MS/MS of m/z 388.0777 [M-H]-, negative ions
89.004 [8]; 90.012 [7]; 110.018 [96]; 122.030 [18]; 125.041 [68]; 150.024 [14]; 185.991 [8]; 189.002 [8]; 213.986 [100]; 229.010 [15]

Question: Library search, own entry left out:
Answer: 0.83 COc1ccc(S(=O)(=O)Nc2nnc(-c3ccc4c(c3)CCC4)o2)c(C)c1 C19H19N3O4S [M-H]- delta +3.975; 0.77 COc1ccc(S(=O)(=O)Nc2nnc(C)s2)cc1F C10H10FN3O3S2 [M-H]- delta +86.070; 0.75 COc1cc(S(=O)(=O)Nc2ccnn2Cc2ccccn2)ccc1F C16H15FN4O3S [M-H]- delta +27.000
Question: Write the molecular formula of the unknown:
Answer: C18H16FN3O4S
Question: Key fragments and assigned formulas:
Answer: 189.002 C7H6FO3S-; 125.041 C7H6FO-
Question: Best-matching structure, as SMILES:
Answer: c1(NS(=O)(=O)c2ccc(F)c(OC)c2)nnc(-c2ccc3c(c2)CCC3)o1
Question: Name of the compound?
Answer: N-[5-(2,3-dihydro-1H-inden-5-yl)-1,3,4-oxadiazol-2-yl]-4-fluoro-3-methoxybenzene-1-sulfonamide
Question: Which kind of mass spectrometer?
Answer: Bruker timsTOF Pro 2
Question: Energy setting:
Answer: 60 eV
Question: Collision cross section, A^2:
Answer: 196.1
